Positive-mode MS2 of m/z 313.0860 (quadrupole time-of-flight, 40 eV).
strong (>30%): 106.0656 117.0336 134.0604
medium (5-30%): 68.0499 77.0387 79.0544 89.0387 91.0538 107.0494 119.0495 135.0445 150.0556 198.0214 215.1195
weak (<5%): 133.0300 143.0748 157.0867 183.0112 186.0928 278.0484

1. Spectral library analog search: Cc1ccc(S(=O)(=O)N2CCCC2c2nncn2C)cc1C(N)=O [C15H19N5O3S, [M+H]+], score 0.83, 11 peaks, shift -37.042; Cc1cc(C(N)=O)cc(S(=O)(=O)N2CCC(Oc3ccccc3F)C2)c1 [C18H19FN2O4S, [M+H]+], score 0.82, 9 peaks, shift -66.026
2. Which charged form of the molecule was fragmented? [M+H]+
3. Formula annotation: C13H16N2O5S
4. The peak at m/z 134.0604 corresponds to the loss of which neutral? C5H9NO4S
5. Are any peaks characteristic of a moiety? 77.0387 = phenyl
6. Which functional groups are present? carboxylic acid, amide, sulfonamide, benzene ring, pyrrolidine
7. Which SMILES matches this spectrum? Cc1ccc(S(=O)(=O)N2CCC(C(=O)O)C2)cc1C(N)=O
